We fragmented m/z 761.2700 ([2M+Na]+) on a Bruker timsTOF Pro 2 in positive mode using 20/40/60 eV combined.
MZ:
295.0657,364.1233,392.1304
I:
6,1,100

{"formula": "C19H17F2N5O", "smiles": "Cc1cccc(-c2nnnn2C2CC2C)c1NC(=O)c1cc(F)ccc1F"}
